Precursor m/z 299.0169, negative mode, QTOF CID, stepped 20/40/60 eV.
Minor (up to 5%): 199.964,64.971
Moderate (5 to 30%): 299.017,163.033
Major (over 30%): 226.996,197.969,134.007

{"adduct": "[M-H]-", "neutral_mass": "300.0238", "precursor_ion": "C11H11N2O4S2-", "fragments": "226.996 C8H7N2O2S2-, 197.969 C7H4NO2S2-, 134.007 C7H4NS-", "formula": "C11H12N2O4S2", "rdbe": "7", "groups": "carboxylic acid; sulfonamide; pyridine; thiophene", "smiles": "c1c(S(=O)(=O)N(C)C(C)C(=O)O)cnc2ccsc12", "name": "2-{N-methylthieno[3,2-b]pyridine-6-sulfonamido}propanoic acid"}
